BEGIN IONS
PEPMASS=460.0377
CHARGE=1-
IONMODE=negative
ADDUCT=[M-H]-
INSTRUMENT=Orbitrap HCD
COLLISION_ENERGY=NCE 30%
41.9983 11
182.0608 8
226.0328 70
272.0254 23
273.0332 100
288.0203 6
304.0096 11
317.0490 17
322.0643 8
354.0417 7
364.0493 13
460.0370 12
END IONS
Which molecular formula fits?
C18H15N5O6S2
Structural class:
Benzenesulfonamides
What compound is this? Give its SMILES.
COc1nccnc1NS(=O)(=O)c1ccc(NC(=O)C=Cc2ccc([N+](=O)[O-])s2)cc1
Title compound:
Necrosulfonamide
